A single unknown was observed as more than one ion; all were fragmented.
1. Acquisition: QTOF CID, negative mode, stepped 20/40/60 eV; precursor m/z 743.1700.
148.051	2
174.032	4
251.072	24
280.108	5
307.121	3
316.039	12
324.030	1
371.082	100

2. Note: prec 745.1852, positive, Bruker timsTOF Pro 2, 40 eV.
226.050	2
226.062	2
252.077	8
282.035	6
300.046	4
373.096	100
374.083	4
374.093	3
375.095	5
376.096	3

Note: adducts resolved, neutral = 372.0886 from 743.1700 as [2M-H]-, 372.0890 from 745.1852 as [2M+H]+.
Q: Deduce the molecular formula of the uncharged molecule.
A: C17H16N4O4S
Q: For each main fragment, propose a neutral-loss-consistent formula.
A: from the [2M+H]+ precursor, 373.096 C17H17N4O4S+, 252.077 C14H10N3O2+
Q: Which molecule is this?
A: 3-(cyclopropylsulfamoyl)-N-(2-oxo-2,3-dihydro-1H-1,3-benzodiazol-5-yl)benzamide
Q: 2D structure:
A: O=C(Nc1ccc2[nH]c(=O)[nH]c2c1)c1cccc(S(=O)(=O)NC2CC2)c1
